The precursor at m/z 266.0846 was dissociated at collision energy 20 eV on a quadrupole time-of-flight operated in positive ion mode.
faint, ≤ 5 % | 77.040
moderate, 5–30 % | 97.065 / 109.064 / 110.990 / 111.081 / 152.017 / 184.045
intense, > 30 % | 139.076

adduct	[M+H]+
neutral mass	265.0773
precursor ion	C13H16NO3S+
fragments	152.017 C7H6NOS+, 139.076 C8H11O2+, 111.081 C7H11O+, 110.990 C5H3OS+, 109.064 C7H9O+, 97.065 C6H9O+
formula	C13H15NO3S
rdbe	7
groups	amide; methoxy; furan; thiophene
smiles	COCC(NC(=O)c1cccs1)c1ccc(C)o1
